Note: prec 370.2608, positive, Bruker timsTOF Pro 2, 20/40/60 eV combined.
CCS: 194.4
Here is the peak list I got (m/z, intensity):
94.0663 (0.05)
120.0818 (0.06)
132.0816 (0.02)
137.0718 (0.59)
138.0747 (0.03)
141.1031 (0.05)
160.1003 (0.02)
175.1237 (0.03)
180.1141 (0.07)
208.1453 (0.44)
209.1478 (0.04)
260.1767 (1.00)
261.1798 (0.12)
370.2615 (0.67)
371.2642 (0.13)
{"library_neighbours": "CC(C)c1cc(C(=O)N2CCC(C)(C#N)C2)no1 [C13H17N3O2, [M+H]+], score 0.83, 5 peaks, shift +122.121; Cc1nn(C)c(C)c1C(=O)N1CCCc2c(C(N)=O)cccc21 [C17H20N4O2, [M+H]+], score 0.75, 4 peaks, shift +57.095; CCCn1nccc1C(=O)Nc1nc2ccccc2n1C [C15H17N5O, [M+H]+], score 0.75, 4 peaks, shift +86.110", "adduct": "[M+H]+", "formula": "C21H31N5O", "precursor_ion": "C21H32N5O+", "smiles": "CC(CCN1CCN(c2ccccc2)CC1)NC(=O)N1CCC(C#N)CC1", "name": "4-cyano-N-[4-(4-phenylpiperazin-1-yl)butan-2-yl]piperidine-1-carboxamide"}
